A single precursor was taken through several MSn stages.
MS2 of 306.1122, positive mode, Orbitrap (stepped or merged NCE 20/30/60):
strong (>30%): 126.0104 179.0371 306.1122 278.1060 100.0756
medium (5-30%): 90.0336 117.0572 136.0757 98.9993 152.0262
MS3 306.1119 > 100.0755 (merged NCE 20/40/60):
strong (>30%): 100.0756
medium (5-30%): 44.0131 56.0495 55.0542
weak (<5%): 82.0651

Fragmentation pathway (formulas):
C14H17ClN5O+ -(C9H7ClN4)-> C5H10NO+
Ion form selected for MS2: [M+H]+
What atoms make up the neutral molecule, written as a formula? C14H16ClN5O
Can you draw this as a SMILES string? O=C1CCCCN1Cc1cn(Cc2cncc(Cl)c2)nn1
